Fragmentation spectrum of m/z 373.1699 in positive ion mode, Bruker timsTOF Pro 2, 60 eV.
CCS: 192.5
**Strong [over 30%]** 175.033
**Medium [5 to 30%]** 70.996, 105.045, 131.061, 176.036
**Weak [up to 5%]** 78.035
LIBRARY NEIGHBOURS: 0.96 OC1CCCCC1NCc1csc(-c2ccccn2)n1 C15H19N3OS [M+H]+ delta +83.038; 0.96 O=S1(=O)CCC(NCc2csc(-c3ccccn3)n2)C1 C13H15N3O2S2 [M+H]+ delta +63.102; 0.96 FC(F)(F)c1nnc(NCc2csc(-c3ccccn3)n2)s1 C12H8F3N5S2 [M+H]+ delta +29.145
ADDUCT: [M+H]+
NEUTRAL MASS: 372.1620
CANDIDATE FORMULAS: C19H30ClO3P (+1.4 ppm), C13H23F3N4O5 (+1.5 ppm), C19H24N4O2S (+1.7 ppm), C18H26ClF5 (-4.6 ppm), C16H25ClF4N2O (+9.3 ppm); 84 CHNOPSFCl formulas within 10 ppm
FORMULA: C19H24N4O2S
RDBE: 10
SMILES: C(=O)(N1CCCC1)C1(O)CCCN(Cc2cnc(-c3ccccn3)s2)C1
NAME: 1-{[2-(pyridin-2-yl)-1,3-thiazol-5-yl]methyl}-3-(pyrrolidine-1-carbonyl)piperidin-3-ol
